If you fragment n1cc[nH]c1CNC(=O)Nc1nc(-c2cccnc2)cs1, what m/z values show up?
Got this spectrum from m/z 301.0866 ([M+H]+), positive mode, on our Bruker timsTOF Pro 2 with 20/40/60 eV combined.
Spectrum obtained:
                  M/Z    relative abundance                   ion
               81.045                  0.48               C4H5N2+
               92.050                  0.03
               98.072                  0.19               C4H8N3+
              105.045                  0.04
              109.011                  0.03
              118.053                  0.02
              124.051                  0.29              C5H6N3O+
              132.056                  0.02
              135.014                  0.03
              136.022                  0.22
              149.017                  0.03
              151.033                  0.05
              176.028                  0.10              C8H6N3S+
              178.044                  0.93              C8H8N3S+
              204.023                  1.00             C9H6N3OS+
CCS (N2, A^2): 173.3
